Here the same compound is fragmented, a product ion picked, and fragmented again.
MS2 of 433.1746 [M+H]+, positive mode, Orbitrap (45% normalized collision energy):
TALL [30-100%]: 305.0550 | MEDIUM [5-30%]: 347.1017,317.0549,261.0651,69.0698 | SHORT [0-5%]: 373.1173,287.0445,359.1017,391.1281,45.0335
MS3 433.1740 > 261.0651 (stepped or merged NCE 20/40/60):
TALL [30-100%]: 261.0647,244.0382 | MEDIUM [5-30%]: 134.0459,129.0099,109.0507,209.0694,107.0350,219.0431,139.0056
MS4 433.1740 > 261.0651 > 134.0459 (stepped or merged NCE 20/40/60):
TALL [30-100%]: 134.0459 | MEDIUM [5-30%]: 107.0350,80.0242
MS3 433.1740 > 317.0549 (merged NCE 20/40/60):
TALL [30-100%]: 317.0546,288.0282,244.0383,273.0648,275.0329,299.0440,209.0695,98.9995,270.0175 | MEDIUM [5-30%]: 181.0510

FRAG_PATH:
C20H26ClN6O3+ -(C9H16O3)-> C11H10ClN6+
C20H26ClN6O3+ -(C7H16O)-> C13H10ClN6O2+
formula: C20H25ClN6O3
class: Imidazopyrimidines / Purines and purine derivatives
smiles: CC(C)C(CO)Nc1nc(Nc2ccc(C(=O)O)c(Cl)c2)c2ncn(C(C)C)c2n1
name: Purvalanol B
